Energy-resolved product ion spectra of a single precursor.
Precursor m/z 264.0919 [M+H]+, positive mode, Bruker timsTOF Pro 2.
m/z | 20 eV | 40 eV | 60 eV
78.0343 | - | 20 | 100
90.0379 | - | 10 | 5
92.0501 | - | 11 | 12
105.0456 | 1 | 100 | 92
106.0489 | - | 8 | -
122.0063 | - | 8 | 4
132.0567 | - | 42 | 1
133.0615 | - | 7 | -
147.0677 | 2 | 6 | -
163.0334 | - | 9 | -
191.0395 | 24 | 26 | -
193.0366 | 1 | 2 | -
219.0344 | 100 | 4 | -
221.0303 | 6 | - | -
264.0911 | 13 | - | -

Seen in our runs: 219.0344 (C9H7N4OS+) tops the low-energy scan, 78.0343 (C5H4N+) tops the high-energy scan.
formula	C11H13N5OS
smiles	CN(C)C(=O)CSc1n[nH]c(-c2ccccn2)n1
